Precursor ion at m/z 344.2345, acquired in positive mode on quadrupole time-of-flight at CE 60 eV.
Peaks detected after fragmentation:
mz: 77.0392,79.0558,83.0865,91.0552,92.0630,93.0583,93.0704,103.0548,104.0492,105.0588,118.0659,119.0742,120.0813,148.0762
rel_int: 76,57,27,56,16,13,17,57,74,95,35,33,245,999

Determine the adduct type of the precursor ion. [M+H]+
What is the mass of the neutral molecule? 343.2260
Precursor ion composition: C20H30N3O2+
Base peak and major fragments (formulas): 148.0762 C9H10NO+; 120.0813 C8H10N+; 105.0588 C7H7N+; 104.0492 C7H6N+; 103.0548 C8H7+; 91.0552 C7H7+; 79.0558 C6H7+; 77.0392 C6H5+
Deduce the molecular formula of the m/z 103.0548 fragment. C8H7+
Which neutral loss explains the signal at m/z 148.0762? C11H20N2O
Can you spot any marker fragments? 77.0392 = phenyl
Neutral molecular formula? C20H29N3O2
What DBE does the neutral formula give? 8
Which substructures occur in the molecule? amide; aniline nitrogen; benzene ring; pyrrolidine
Which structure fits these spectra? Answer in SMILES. CN(C)c1ccc(C(=O)NC2CCN(C(=O)C3CCCCC3)C2)cc1
